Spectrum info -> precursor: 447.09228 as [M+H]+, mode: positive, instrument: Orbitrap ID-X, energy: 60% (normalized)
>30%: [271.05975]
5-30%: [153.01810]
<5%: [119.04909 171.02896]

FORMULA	C21H18O11
PRECURSOR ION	C21H19O11+
DIAGNOSTIC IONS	153.01810 = flavonoid A-ring RDA ion (1,3A+)
RDBE	13
CLASS	Flavonoid glycosides
SMILES	O=C(O)C1OC(Oc2cc(O)c3c(=O)cc(-c4ccc(O)cc4)oc3c2)C(O)C(O)C1O
NAME	apigenin-7-O-glucuronide
